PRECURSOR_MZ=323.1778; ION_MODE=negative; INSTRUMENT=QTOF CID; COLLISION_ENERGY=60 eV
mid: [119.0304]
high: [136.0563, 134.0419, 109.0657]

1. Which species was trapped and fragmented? [M-H]-
2. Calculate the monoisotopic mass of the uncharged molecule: 324.1849
3. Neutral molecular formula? C17H25FN2O3
4. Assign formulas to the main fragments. 136.0563 C8H7FN-; 134.0419 C8H5FN-; 109.0657 C7H9O-
5. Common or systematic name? 1-[2-(4-fluorophenyl)-2-methoxyethyl]-3-[2-(hydroxymethyl)cyclohexyl]urea
6. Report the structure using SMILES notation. OCC1CCCCC1NC(=O)NCC(OC)c1ccc(F)cc1
